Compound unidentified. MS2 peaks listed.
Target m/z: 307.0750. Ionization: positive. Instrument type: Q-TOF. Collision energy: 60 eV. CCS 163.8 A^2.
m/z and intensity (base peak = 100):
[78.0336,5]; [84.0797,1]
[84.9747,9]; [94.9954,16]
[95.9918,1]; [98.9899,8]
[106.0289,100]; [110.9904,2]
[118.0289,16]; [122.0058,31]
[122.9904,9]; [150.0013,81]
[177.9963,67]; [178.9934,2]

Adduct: [M+H]+. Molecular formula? C14H14N2O4S. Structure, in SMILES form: O=C(O)C1CCCN(C(=O)c2csc(-c3ccoc3)n2)C1. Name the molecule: 1-[2-(furan-3-yl)-1,3-thiazole-4-carbonyl]piperidine-3-carboxylic acid.
